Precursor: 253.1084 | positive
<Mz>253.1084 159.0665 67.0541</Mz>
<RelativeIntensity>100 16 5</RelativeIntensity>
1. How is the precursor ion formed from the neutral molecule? [M+H]+
2. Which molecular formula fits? C14H12N4O
3. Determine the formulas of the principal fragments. 159.0665 C8H7N4+, 67.0541 C5H7+
4. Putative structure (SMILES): C1=CCC(c2nc(-c3nccc4[nH]ccc34)no2)C1
5. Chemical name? 5-(cyclopent-3-en-1-yl)-3-{1H-pyrrolo[3,2-c]pyridin-4-yl}-1,2,4-oxadiazole
6. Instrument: Orbitrap ID-X
7. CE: NCE 20
